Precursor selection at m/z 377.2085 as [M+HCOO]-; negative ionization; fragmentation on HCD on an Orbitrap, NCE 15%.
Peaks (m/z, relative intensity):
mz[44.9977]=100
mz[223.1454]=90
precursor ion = C20H29N2O5-
formula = C19H28N2O3
rdbe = 7
smiles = CC(C)C(NC(=O)OCc1ccccc1)C(=O)NC1CCCCC1
